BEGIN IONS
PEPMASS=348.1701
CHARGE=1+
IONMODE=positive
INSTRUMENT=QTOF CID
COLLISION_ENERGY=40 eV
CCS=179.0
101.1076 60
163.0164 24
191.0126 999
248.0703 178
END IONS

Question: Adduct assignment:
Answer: [M+H]+
Question: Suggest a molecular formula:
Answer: C16H21F4N3O
Question: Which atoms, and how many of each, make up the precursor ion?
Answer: C16H22F4N3O+
Question: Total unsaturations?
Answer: 6
Question: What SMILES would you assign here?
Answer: CC(CNC(=O)c1ccc(F)c(C(F)(F)F)c1)N1CCN(C)CC1
